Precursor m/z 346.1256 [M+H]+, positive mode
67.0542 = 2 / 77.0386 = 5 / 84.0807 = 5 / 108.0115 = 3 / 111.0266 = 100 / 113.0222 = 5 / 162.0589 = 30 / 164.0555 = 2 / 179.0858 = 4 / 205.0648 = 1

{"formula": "C14H23N3O3S2", "diagnostic_ions": "84.0807 = tetrahydropyridinium (piperidine type)", "rdbe": "5", "groups": "sulfonamide; urea; piperidine; thiophene", "name": "1-(1-methanesulfonylpiperidin-3-yl)-3-methyl-3-[1-(thiophen-2-yl)ethyl]urea", "smiles": "O=S(C)(=O)N1CCCC(NC(=O)N(C)C(C)c2cccs2)C1", "instrument": "Bruker timsTOF Pro 2", "collision_energy": "40 eV", "ccs": "173.9"}
